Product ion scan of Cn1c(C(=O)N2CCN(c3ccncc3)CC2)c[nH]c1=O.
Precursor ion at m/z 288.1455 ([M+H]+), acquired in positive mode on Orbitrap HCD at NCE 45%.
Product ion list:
strong (>30%): 70.065 121.076 125.035 164.118 194.093 288.146
medium (5-30%): 95.060 152.082
